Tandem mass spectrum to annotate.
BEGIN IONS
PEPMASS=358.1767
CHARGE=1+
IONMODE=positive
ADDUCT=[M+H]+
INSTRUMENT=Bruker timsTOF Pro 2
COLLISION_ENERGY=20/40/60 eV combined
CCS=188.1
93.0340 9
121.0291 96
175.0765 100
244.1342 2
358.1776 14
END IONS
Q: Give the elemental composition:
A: C19H23N3O4
Q: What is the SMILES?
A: Cn1cc(OC2COCC2NC(=O)c2ccc(OC3CCC3)cc2)cn1
